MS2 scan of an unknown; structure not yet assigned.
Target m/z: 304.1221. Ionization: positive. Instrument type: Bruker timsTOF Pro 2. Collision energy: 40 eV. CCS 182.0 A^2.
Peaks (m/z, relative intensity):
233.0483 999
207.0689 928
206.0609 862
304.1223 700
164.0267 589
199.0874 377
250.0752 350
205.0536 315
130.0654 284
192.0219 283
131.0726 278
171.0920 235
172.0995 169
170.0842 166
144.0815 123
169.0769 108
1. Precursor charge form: [M+H]+
2. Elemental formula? C16H18ClN3O
3. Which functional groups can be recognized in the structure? amide; benzene ring; pyrazole; aryl chloride
4. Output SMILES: c1cc(-n2nc(C)c(Cl)c2C)ccc1C(=O)NCC1CC1
